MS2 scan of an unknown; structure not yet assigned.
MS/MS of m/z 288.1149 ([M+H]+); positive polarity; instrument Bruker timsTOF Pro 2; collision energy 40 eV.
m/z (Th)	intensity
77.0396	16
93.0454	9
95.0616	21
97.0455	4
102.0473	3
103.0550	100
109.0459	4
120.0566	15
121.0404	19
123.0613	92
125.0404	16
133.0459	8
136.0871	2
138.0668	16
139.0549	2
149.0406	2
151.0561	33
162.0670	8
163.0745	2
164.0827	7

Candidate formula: C15H14FN3O2. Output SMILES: Cc1ccc(C(=O)NC2COc3ccc(F)cc3C2)nn1.
